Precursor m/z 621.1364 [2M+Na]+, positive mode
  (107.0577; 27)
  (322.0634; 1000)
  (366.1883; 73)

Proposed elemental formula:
C12H14FN3O3S
SMILES:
Cc1cccc(F)c1S(=O)(=O)Nc1nnc(C(C)C)o1
What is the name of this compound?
2-fluoro-6-methyl-N-[5-(propan-2-yl)-1,3,4-oxadiazol-2-yl]benzene-1-sulfonamide
Which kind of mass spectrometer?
Bruker timsTOF Pro 2
Which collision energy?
20/40/60 eV combined
CCS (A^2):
240.8
